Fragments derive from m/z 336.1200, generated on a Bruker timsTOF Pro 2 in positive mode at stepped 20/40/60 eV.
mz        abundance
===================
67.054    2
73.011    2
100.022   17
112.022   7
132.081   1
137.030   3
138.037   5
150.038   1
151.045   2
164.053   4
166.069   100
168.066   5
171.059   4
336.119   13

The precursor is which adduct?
[M+H]+
Best-fit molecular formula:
C16H21N3OS2
SMILES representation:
n1c(C)csc1C1(NC(=O)CCc2scnc2C)CCCC1
